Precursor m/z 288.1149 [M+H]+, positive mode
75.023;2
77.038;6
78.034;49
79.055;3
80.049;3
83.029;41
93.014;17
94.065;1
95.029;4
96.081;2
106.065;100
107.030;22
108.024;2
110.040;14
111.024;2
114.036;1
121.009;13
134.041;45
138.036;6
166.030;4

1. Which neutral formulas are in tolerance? C9H20Cl2FN5 (-1.2 ppm), C15H14FN3O2 (+2.2 ppm), C10H15ClFN7 (+5.1 ppm), C11H23Cl2NO3 (+7.4 ppm), C12H18FN3O2S (-9.6 ppm); 30 CHNOPSFCl formulas within 10 ppm
2. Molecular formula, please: C15H14FN3O2
3. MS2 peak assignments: 134.041 C8H5FN+, 106.065 C7H8N+, 78.034 C5H4N+
4. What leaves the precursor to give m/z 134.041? C7H10N2O2
5. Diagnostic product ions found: 77.038 = phenyl
6. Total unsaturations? 10
7. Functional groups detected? amide; benzene ring; pyridine; aryl fluoride
8. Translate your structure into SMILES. NC(=O)c1cc(F)cc(C(=O)NCCc2ccccn2)c1
9. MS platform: Bruker timsTOF Pro 2
10. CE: 60 eV
11. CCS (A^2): 169.4
